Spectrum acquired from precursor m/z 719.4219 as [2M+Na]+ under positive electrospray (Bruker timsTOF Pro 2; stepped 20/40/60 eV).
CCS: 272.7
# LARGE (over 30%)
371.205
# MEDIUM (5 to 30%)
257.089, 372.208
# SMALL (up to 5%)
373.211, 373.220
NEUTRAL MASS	348.2161
FORMULA	C18H28N4O3
